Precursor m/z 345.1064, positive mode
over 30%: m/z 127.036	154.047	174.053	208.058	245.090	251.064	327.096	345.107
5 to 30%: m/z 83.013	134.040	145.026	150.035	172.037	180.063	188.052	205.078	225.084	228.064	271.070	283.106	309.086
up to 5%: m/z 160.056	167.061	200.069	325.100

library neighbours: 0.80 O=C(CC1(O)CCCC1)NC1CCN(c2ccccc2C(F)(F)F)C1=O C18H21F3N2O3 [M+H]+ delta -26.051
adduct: [M+H]+
formula: C15H15F3N2O4
smiles: C1CN(c2ccccc2C(F)(F)F)C(=O)C1NC(=O)C(C)C(=O)O
instrument: Bruker timsTOF Pro 2
collision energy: stepped 20/40/60 eV
ccs: 170.4
